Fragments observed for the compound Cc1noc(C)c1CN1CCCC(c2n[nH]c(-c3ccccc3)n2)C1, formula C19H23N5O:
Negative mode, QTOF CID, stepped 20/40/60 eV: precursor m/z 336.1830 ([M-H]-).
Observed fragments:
227.1306:100[C13H15N4-] 336.1841:84[C19H22N5O-] 170.0722:17[C10H8N3-] 158.0724:14[C9H8N3-] 157.0643:8 225.1147:5[C13H13N4-] 183.0770:2
CCS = 189.4
